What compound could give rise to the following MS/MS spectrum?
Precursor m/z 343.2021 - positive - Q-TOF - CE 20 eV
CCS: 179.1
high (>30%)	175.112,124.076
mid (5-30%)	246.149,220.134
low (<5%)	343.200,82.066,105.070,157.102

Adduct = [M+H]+
Formula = C20H26N2O3
Smiles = Cc1ccc(C2(C(=O)NC(C)c3c(C)noc3C)CCOCC2)cc1
Name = N-[1-(3,5-dimethyl-1,2-oxazol-4-yl)ethyl]-4-(4-methylphenyl)oxane-4-carboxamide
